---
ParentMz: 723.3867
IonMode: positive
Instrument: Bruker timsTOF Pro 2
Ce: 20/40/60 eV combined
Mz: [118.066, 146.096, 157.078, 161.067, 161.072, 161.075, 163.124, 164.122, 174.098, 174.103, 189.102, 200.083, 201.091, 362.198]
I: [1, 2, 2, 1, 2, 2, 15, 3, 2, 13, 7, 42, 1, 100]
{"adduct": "[2M+H]+", "formula": "C21H23N5O", "fragments": "362.198 C21H24N5O+, 200.083 C11H10N3O+, 163.124 C10H15N2+", "smiles": "Cc1c(NC(=O)N2CCC(Nc3ccccc3)C2)cnn1-c1ccccc1"}
